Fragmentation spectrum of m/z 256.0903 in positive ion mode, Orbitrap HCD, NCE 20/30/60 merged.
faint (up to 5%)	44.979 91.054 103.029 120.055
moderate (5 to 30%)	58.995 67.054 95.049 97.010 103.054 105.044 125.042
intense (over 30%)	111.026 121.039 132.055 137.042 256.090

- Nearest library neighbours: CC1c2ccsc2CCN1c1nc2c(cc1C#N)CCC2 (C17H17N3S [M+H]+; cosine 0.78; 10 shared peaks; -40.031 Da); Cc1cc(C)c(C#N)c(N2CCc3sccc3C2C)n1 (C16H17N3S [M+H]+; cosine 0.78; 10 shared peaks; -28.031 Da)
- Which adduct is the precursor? [M+H]+
- Elemental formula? C14H13N3S
- Structure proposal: CC1c2ccsc2CCN1c1ccc(C#N)cn1
